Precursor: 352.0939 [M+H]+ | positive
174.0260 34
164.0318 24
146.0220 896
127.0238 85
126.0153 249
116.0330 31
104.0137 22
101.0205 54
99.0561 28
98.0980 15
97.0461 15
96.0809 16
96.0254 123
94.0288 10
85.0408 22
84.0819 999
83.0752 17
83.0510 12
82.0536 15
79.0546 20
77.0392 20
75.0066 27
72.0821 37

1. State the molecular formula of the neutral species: C13H16F3N3O3S
2. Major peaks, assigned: 146.0220 C6H3F3N+, 126.0153 C6H2F2N+, 84.0819 C5H10N+
3. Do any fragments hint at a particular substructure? 72.0821 = valine immonium
4. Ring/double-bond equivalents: 6
5. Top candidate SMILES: CC(C)C1C(=O)NCCN1S(=O)(=O)c1ccc(C(F)(F)F)nc1
6. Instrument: Bruker timsTOF Pro 2
7. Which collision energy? 60 eV
8. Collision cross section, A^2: 171.9
